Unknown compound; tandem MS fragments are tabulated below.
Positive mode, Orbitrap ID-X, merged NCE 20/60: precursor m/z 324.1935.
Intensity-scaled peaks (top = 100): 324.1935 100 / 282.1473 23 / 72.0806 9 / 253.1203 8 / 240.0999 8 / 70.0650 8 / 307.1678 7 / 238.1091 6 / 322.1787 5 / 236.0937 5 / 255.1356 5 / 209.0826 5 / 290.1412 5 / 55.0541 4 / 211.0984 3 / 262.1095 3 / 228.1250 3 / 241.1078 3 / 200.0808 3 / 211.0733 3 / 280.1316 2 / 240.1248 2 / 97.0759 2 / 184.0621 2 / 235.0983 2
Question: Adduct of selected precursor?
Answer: [M+H]+
Question: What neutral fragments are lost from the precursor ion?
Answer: C4H9N (pyrrolidine) to 253.1203
Question: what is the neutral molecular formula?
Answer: C17H21N7
Question: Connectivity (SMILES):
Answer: N#Cc1c(N2CCCC2)nc(N)c2c(N)nc(N3CCCC3)cc12
